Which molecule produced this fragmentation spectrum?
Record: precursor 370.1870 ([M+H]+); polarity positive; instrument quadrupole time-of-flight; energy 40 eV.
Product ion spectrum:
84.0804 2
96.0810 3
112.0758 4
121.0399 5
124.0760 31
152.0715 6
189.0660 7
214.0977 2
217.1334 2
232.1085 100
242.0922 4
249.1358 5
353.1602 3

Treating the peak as [M+H]+ leaves a neutral of 370.1870 - 1.0073 = 369.1797 Da.
Within 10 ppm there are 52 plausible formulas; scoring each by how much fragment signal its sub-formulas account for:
C19H23N5O3 -1.0 ppm, 100%
C10H25FN9O3P -1.3 ppm, 97%
C14H24ClN9O +1.3 ppm, 99%
C13H24N9O2P +1.8 ppm, 98%
C15H27N7S2 +7.6 ppm, 96%
Tied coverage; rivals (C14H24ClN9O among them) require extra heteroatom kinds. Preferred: C19H23N5O3, -1.0 ppm, RDBE 11.
My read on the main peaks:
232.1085 C12H14N3O2+, loss of C7H10N2O
189.0660 C10H9N2O2+, loss of C9H15N3O
152.0715 C8H10NO2+, loss of C11H14N4O
124.0760 C7H10NO+, loss of C12H14N4O2
121.0399 C6H5N2O+, loss of C13H19N3O2
Best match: N-(5-carbamoyl-1H-pyrrol-3-yl)-1-[(phenylcarbamoyl)methyl]piperidine-3-carboxamide (C19H23N5O3), SMILES c1(NC(=O)CN2CCCC(C(=O)Nc3c[nH]c(C(N)=O)c3)C2)ccccc1
